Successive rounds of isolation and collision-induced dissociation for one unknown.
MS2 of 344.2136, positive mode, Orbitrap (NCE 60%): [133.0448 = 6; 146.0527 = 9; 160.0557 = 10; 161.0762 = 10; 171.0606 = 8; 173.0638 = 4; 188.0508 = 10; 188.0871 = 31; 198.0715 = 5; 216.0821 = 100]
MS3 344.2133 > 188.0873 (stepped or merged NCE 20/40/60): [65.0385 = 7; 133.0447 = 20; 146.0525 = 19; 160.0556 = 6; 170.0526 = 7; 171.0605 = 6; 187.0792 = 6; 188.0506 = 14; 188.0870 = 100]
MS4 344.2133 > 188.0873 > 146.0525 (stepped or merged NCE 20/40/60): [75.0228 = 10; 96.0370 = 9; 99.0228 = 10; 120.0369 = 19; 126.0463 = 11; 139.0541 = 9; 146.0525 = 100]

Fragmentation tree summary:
C20H27FN3O+ -(C8H16N2O)-> C12H11FN+ -(C2H4N)-> C10H7F+
Adduct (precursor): [M+H]+. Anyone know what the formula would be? C20H26FN3O. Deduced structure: CCCN1CCN(C(=O)c2cc(-c3ccc(F)cc3)cn2CC)CC1. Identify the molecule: 1-[1-ETHYL-4-(4-FLUOROPHENYL)-1H-PYRROLE-2-CARBONYL]-4-PROPYLPIPERAZINE.
